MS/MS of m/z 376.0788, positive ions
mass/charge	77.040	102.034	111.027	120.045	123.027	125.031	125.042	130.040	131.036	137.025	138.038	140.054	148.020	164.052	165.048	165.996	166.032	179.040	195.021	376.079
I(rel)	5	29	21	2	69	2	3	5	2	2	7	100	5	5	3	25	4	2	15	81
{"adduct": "[M+H]+", "candidate_formulas": "C17H14F5NOS (-0.3 ppm), C17H17N3O3S2 (+1.0 ppm), C13H21F3NO2PS2 (+3.1 ppm), C14H15F6NO2S (-3.3 ppm), C12H15FN5O6P (-7.7 ppm); 143 CHNOPSFCl formulas within 10 ppm", "formula": "C17H17N3O3S2", "fragments": "140.054 C7H10NS+; 123.027 C7H7S+; 102.034 C7H4N+", "groups": "amide, nitrile, sulfonamide, benzene ring, thiophene", "name": "4-cyano-N-(3-oxo-3-{4H,5H,6H,7H-thieno[3,2-c]pyridin-5-yl}propyl)benzene-1-sulfonamide", "smiles": "N#Cc1ccc(S(=O)(=O)NCCC(=O)N2CCc3sccc3C2)cc1", "instrument": "Bruker timsTOF Pro 2", "collision_energy": "stepped 20/40/60 eV", "ccs": "191.8"}
